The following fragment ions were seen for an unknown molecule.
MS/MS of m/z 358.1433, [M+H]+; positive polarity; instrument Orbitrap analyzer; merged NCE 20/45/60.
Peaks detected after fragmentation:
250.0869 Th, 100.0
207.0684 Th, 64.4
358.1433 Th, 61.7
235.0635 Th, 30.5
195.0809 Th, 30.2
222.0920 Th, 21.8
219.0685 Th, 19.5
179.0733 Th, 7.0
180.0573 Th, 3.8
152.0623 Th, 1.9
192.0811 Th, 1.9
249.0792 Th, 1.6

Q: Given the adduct [M+H]+, what is the neutral mass? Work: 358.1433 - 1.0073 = 357.1360 Da.
There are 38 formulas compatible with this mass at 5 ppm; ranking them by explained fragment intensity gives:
C13H17F2N7O3 -0.2 ppm, 100%
C18H20ClN5O +1.1 ppm, 100%
C23H19NO3 -1.3 ppm, 100%
Candidate C23H19NO3 preferred (-1.3 ppm, RDBE 15); candidates such as C13H17F2N7O3 achieve the same coverage only with more heteroatom kinds.
Product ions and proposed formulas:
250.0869 C16H12NO2+, loss of C7H8O
235.0635 C15H9NO2+, loss of C8H11O
222.0920 C15H12NO+, loss of C8H8O2
219.0685 C15H9NO+, loss of C8H11O2
207.0684 C14H9NO+, loss of C9H11O2
195.0809 C14H11O+, loss of C9H9NO2
The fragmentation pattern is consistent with C1(=O)Nc2ccccc2C1=C(c1ccc(OC)cc1)c1ccc(OC)cc1, formula C23H19NO3.
How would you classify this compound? Benzene and substituted derivatives / Diphenylmethanes
